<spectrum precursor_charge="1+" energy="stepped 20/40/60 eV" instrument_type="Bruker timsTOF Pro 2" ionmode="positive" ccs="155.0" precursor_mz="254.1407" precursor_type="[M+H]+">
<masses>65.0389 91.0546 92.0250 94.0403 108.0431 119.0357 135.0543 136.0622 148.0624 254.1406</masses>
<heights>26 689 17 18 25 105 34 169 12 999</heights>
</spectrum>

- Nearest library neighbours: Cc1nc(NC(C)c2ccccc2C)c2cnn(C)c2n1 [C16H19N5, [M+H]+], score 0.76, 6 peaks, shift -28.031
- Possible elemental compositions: C11H16FN5O (-1.8 ppm), C14H15N5 (+2.7 ppm), C10H20FNO5 (+3.4 ppm); 11 CHNOPSFCl formulas within 10 ppm
- Write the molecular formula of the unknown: C14H15N5
- For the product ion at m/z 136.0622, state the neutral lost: C9H10
- Diagnostic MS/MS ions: 136.0622 = protonated adenine; 91.0546 = benzyl/tropylium
- Can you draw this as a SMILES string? c1ccc(CCCNc2ncnc3[nH]cnc23)cc1
